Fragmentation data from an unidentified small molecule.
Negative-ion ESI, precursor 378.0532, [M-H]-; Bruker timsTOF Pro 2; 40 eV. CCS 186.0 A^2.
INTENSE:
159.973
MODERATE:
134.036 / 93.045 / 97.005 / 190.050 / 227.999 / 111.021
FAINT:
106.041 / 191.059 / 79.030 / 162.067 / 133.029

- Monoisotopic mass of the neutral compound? 379.0603
- What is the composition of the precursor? C16H14Cl2N5O2-
- Predicted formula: C16H15Cl2N5O2
- How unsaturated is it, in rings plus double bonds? 11
- What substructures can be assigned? lactam; urea; benzene ring; pyrimidine; aryl chloride
- Structure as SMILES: O=C(NCc1ccncn1)NC1CCN(c2ccc(Cl)cc2Cl)C1=O
